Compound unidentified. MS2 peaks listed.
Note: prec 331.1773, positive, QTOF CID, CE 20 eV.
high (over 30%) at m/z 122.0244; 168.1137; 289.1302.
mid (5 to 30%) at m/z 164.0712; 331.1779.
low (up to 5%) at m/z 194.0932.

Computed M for [M+H]+: 331.1773 - 1.0073 = 330.1700
With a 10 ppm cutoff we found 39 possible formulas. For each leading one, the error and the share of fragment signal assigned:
C10H22N10OS +0.4 ppm, 100%
C14H23FN4O4 -0.9 ppm, 100%
C17H22N4O3 +2.5 ppm, 100%
Fragment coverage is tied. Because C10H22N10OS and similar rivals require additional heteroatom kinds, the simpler C17H22N4O3 is chosen (+2.5 ppm; RDBE 9).
The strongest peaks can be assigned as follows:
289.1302 C14H17N4O3+, loss of propene (C3H6)
194.0932 C9H12N3O2+, loss of C8H11NO
168.1137 C8H14N3O+, loss of C9H9NO2
164.0712 C9H10NO2+, loss of C8H13N3O
122.0244 C6H4NO2+, loss of C11H19N3O
Portions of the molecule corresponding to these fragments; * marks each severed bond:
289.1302 *Oc1ccc(C(=O)N2CCCC(c3nc(C)no3)C2)cn1
194.0932 *C(=O)N1CCCC(c2nc(C)no2)C1
168.1137 *N1CCCC(c2nc(C)no2)C1
164.0712 *C(=O)c1ccc(OC(C)C)nc1
Top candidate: 5-[3-(3-methyl-1,2,4-oxadiazol-5-yl)piperidine-1-carbonyl]-2-(propan-2-yloxy)pyridine, C17H22N4O3, SMILES Cc1noc(C2CCCN(C(=O)c3ccc(OC(C)C)nc3)C2)n1
